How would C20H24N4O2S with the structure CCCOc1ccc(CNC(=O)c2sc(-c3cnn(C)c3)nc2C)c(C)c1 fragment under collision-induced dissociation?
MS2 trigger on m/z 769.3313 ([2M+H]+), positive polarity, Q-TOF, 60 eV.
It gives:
LARGE (over 30%) at m/z 385.170.
MEDIUM (5 to 30%) at m/z 223.065 121.065 235.066 163.112.
SMALL (up to 5%) at m/z 206.039 180.059.
